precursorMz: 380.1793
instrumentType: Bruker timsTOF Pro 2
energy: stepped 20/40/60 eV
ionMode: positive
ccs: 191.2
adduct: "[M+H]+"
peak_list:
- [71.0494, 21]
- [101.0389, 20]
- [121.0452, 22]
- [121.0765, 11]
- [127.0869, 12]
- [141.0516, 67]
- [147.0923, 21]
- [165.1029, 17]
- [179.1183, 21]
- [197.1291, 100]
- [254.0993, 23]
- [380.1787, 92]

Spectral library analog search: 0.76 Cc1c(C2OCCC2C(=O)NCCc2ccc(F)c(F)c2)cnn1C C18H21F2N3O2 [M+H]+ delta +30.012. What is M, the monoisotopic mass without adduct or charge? 379.1707. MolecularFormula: C19H23F2N3O3. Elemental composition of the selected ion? C19H24F2N3O3+. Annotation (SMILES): COCCn1cc(C2OCCC2C(=O)NCCc2c(F)cccc2F)cn1.
